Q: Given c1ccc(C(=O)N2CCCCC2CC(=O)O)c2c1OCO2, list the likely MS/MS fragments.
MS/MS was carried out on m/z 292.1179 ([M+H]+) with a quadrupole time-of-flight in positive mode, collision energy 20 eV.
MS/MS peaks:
- >30%: 149.0246, 232.0980
- 5-30%: 84.0816, 274.1084, 292.1188
- <5%: 126.0922
